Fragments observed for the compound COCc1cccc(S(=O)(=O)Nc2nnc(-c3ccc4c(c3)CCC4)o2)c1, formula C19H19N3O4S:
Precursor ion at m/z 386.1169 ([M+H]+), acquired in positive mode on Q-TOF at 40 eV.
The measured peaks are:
#mz	I	label
77.039	110	C6H5+
89.039	999	C7H5+
91.055	278	C7H7+
117.070	116	C9H9+
121.065	759	C8H9O+
144.057	65	C8H6N3+
144.081	144
145.066	382
149.072	58
157.077	68	C10H9N2+
158.084	217	C10H10N2+
191.086	343
199.075	93
200.082	272	C11H10N3O+
201.090	546
202.090	100
203.087	96
204.093	94
219.111	84
247.123	96
